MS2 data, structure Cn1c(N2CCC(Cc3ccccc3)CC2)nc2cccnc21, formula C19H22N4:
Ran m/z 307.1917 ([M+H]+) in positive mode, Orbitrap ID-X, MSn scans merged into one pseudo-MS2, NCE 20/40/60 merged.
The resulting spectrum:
M/Z INTENSITY annotation
65.039 96 C5H5+
78.034 57
91.054 216 C7H7+
93.045 73
105.045 41
117.070 89 C9H9+
120.056 158 C6H6N3+
132.056 67 C7H6N3+
133.063 55 C7H7N3+
134.071 93 C7H8N3+
147.066 45 C7H7N4+
149.082 150 C7H9N4+
160.087 145 C9H10N3+
161.082 633 C8H9N4+
162.090 80 C8H10N4+
307.192 999 C19H23N4+
